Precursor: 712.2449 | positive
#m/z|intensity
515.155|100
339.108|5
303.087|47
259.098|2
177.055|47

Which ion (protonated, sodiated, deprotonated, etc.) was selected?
[M+NH4]+
What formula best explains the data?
C32H38O17
Natural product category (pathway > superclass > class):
Shikimates and Phenylpropanoids; Phenylpropanoids (C6-C3); Cinnamic acids and derivatives
Which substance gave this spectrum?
helonioside A
Proposed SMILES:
COc1cc(C=CC(=O)OCC2OC(CO)(OC3OC(CO)C(O)C(O)C3O)C(OC(=O)C=Cc3ccc(O)c(OC)c3)C2O)ccc1O
Best-documented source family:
Smilacaceae
Which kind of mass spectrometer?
Orbitrap ID-X
Which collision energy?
NCE 15
